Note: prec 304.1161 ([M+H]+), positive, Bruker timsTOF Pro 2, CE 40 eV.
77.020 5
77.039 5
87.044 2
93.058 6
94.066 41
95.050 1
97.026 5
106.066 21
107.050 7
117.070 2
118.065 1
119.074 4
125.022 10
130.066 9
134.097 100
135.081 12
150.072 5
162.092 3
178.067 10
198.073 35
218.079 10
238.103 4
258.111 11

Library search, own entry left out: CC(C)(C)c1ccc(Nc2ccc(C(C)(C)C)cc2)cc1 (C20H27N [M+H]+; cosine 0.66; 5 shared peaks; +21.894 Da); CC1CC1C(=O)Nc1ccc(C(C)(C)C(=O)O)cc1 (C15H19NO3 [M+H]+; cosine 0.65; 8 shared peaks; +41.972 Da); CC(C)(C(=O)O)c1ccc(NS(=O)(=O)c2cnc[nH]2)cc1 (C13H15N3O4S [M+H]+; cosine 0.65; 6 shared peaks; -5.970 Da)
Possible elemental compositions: C11H17F4NO4 (-1.8 ppm), C14H16F3NO3 (+2.0 ppm), C8H19ClFN5O4 (-7.0 ppm), C9H19F2N3O4S (+7.9 ppm), C14H22ClNO2S (+9.4 ppm); 44 CHNOPSFCl formulas within 10 ppm
Elemental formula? C14H16F3NO3
What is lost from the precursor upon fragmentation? CH2O2 (formic acid (or H2O + CO)) to 258.111
RDBE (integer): 6
Notes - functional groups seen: carboxylic acid; amide; benzene ring; trifluoromethyl
Proposed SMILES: CC(C)(C(=O)O)c1ccc(NC(=O)CCC(F)(F)F)cc1
